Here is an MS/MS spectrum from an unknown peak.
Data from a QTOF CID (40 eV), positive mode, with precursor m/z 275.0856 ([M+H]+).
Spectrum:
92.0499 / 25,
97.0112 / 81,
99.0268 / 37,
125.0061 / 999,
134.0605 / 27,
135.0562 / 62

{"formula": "C14H14N2O2S", "smiles": "CC(=O)Nc1cccc(NC(=O)c2sccc2C)c1"}
